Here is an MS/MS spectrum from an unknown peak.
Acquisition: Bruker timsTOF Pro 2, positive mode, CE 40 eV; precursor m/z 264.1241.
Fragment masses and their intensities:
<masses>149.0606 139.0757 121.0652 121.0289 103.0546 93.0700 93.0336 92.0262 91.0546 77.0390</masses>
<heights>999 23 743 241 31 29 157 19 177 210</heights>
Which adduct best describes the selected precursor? [M+H]+
Write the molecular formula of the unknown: C14H17NO4
Groups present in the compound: carboxylic acid, amide, benzene ring, pyrrolidine
Suggested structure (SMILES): CCOc1cccc(C(=O)N2CCC(C(=O)O)C2)c1
